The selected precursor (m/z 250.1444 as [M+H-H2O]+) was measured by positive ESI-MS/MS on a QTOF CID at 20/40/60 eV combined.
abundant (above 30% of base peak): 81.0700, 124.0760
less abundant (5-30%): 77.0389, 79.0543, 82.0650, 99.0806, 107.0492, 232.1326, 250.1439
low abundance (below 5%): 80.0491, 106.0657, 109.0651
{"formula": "C14H21NO4", "name": "(1RS&,1'RS&&,2RS&,2'RS&&)-2'-[(2RS,5RS)-5-ethyloxolane-2-amido]-[1,1'-bi(cyclopropane)]-2-carboxylic acid", "smiles": "CCC1CCC(C(=O)NC2CC2C2CC2C(=O)O)O1"}
